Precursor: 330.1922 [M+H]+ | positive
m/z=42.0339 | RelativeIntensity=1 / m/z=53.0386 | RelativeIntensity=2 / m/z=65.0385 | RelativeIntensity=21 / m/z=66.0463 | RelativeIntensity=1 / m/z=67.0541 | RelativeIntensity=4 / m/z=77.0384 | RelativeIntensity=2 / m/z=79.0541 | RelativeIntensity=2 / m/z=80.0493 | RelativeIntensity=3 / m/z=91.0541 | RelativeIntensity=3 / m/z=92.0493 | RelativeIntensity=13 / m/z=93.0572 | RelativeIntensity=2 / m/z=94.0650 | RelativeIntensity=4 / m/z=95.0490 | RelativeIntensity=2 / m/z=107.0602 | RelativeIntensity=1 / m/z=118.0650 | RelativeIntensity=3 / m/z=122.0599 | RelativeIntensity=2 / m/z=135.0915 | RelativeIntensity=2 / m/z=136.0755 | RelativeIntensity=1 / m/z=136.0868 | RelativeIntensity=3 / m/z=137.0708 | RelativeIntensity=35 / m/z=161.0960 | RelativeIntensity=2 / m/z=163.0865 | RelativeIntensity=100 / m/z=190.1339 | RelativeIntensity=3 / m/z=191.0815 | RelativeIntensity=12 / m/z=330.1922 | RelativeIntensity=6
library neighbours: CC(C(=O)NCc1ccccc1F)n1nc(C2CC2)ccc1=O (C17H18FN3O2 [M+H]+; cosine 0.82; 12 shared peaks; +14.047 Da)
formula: C17H23N5O2
smiles: O=C(NCCn1nc(C)cc1C)C(C)n1nc2c(cc1=O)CCC2
instrument: Orbitrap ID-X, MSn scans merged into one pseudo-MS2
collision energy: NCE 20/30/40/60 merged
